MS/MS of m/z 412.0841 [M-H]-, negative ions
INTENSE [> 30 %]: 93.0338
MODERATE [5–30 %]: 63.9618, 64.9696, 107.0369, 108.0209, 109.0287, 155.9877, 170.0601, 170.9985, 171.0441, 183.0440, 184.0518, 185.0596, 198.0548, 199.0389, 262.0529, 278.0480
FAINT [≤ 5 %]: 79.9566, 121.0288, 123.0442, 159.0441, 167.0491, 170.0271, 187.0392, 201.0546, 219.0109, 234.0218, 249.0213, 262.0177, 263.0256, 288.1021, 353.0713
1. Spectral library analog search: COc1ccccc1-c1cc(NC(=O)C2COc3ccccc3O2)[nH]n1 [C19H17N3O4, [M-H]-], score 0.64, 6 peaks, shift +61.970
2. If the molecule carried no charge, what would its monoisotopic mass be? 413.0933
3. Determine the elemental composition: C21H19NO6S
4. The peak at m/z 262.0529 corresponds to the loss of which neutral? C8H6O3
5. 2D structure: COc1ccccc1Oc1ccc(S(=O)(=O)NCc2ccc(C(=O)O)cc2)cc1
6. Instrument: Orbitrap ID-X
7. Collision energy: 60% (normalized)
